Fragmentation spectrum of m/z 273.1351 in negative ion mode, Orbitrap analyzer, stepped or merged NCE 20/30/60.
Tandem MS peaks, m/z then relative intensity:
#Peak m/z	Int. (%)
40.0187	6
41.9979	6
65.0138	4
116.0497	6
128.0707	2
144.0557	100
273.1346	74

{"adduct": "[M-H]-", "formula": "C14H18N4O2", "smiles": "CC(C)C(CO)NC(=O)c1cc(-c2ccncc2)n[nH]1"}
